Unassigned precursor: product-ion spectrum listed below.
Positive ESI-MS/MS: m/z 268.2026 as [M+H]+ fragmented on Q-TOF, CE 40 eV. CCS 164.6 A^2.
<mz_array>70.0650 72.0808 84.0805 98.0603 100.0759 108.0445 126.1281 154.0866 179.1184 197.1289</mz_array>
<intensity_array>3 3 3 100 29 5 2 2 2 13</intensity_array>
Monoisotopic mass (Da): 267.1947. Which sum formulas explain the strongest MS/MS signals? 197.1289 C10H17N2O2+, 100.0759 C5H10NO+, 98.0603 C5H8NO+. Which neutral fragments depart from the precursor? C4H9N (pyrrolidine) to 197.1289. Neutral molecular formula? C14H25N3O2. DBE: 4. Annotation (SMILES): CC(CNC(=O)C1CCC(=O)N1C)CN1CCCC1. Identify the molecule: 1-methyl-N-[2-methyl-3-(pyrrolidin-1-yl)propyl]-5-oxopyrrolidine-2-carboxamide.
